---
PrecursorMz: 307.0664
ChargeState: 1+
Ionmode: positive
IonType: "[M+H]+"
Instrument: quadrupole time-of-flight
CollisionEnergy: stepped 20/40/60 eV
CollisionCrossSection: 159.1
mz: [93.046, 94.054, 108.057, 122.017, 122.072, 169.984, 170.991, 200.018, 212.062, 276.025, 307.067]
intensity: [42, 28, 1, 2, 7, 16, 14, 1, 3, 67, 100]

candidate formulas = C13H11FN4O2S (+1.5 ppm), C8H15FO11 (-2.3 ppm), C16H10N4OS (+5.2 ppm), C8H20ClN2O4PS (+7.0 ppm), C14H12FN2O3P (+7.1 ppm); 72 CHNOPSFCl formulas within 10 ppm
formula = C13H11FN4O2S
precursor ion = C13H12FN4O2S+
smiles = CN(Cc1cnccn1)S(=O)(=O)c1cccc(F)c1C#N
